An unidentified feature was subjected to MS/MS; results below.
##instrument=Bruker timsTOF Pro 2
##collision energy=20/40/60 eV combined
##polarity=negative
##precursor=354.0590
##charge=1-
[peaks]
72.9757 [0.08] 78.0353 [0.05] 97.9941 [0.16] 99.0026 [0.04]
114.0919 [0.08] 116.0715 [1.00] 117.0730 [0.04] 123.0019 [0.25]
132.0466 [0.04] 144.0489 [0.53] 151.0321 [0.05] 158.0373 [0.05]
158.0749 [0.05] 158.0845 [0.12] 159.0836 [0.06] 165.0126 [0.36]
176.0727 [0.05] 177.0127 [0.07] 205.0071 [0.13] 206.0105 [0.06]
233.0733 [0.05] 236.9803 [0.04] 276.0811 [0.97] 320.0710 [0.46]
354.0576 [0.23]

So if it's [M-H]-, the molecule itself is 354.0590 + 1.0073 = 355.0663 Da.
116 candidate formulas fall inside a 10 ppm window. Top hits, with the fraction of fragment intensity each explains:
C12H11F2N7O2S -0.1 ppm, 99%
C14H17N3O4S2 +0.6 ppm, 100%
C13H15FN5O2PS -1.5 ppm, 100%
C9H12F3N7O3S -3.3 ppm, 99%
Parsimony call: C14H17N3O4S2 (+0.6 ppm, RDBE 8) beats C13H15FN5O2PS, which covers the fragments equally but needs more heteroatom kinds.
With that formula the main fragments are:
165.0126 C7H5N2OS-, loss of C7H11NO3S
144.0489 C6H10NOS-, loss of C8H6N2O3S
123.0019 C5H3N2S-, loss of C9H13NO4S
116.0715 C5H10NO2-, loss of C9H6N2O2S2
72.9757 C2HOS-, loss of C12H15N3O3S
These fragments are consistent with (2R)-3-methyl-2-{2-[({5-oxo-5H-[1,3]thiazolo[3,2-a]pyrimidin-7-yl}methyl)sulfanyl]acetamido}butanoic acid, C14H17N3O4S2 (CC(C)C(NC(=O)CSCc1cc(=O)n2ccsc2n1)C(=O)O).
Why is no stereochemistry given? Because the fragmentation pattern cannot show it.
